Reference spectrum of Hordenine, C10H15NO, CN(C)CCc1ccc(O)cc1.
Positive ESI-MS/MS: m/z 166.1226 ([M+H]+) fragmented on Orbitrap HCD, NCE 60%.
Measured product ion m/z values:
s (30-100%)	121.065 103.054 95.049 93.070 91.054
m (5-30%)	77.038 53.038 46.065
w (0-5%)	102.046 65.038 55.018 51.023
